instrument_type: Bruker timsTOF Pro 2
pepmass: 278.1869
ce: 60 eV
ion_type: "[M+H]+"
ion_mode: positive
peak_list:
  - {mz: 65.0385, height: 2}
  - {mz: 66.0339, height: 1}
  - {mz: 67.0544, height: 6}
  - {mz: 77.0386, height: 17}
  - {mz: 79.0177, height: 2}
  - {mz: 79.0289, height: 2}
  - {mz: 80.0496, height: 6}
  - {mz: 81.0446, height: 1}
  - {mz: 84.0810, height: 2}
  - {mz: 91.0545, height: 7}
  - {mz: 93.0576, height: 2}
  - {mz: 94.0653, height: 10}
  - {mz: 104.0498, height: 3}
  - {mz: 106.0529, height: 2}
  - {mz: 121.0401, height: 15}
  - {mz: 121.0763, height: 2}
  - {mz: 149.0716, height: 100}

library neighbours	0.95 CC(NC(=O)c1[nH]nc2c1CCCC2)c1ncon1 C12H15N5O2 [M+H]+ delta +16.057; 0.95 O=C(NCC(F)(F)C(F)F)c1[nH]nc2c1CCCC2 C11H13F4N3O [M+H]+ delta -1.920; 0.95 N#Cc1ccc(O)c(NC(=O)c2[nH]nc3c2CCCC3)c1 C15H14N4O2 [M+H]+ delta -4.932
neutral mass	277.1790
candidate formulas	C12H24FN3O3 (-2.0 ppm), C15H23N3O2 (+2.2 ppm), C10H24ClN7 (+5.2 ppm), C8H20FN9O (+7.7 ppm); 7 CHNOPSFCl formulas within 10 ppm
formula	C15H23N3O2
precursor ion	C15H24N3O2+
rdbe	6
groups	amide; pyrrolidine; pyrazole
smiles	CCOCC1CCN(C(=O)c2[nH]nc3c2CCCC3)C1
name	3-[3-(ethoxymethyl)pyrrolidine-1-carbonyl]-4,5,6,7-tetrahydro-2H-indazole
